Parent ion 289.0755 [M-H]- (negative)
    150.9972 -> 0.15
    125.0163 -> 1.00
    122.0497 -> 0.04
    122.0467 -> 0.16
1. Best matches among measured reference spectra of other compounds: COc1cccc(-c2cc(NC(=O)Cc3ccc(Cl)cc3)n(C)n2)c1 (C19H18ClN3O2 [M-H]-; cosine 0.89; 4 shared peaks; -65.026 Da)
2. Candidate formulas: C15H15ClN2O2 (+2.0 ppm), C10H20F2O3S2 (+2.0 ppm), C8H11F5N4O2 (+8.8 ppm); 51 CHNOPSFCl formulas within 10 ppm
3. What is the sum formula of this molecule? C15H15ClN2O2
4. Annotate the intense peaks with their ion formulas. 150.9972 C8H4ClO-, 125.0163 C7H6Cl-, 122.0467 C6H6N2O-
5. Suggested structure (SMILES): Cc1cc(=O)n(C)cc1NC(=O)Cc1cccc(Cl)c1
6. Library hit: 2-(3-chlorophenyl)-N-(1,4-dimethyl-6-oxo-1,6-dihydropyridin-3-yl)acetamide
7. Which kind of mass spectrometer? Bruker timsTOF Pro 2
8. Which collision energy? 40 eV
9. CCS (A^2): 172.2
